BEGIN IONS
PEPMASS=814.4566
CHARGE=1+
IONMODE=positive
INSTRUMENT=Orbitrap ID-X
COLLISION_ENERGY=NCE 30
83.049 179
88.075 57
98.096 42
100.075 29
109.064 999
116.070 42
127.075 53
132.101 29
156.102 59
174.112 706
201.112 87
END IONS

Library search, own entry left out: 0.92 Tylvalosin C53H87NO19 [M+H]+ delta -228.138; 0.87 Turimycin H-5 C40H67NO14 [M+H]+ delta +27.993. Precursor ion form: [M+H]+. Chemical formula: C41H67NO15. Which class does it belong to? Organic oxygen compounds > Organooxygen compounds > Carbohydrates and carbohydrate conjugates. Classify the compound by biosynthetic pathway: Polyketides > Macrolides > Erythromycins. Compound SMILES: CCC(=O)OC1CC(=O)OC(C)CC=CC=CC(O)C(C)CC(CC=O)C(OC2OC(C)C(OC3CC(C)(O)C(OC(=O)CC)C(C)O3)C(N(C)C)C2O)C1OC. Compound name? Midecamycin. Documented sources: Streptomyces mycarofaciens, Streptomyces fradiae.
